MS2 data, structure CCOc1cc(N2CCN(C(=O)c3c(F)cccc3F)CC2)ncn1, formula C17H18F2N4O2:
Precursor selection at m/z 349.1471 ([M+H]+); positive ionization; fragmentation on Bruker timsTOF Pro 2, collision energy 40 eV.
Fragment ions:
strong, over 30%: 141.015. medium, 5 to 30%: 184.058 210.073 321.117.
